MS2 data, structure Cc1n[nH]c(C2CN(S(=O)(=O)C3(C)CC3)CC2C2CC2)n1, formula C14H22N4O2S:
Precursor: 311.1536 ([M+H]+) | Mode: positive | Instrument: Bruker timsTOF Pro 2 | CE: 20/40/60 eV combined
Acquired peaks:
≤ 5 %	122.0717, 148.0874
5–30 %	163.0997, 164.1191, 191.1300, 192.1372, 247.1926
> 30 %	311.1544
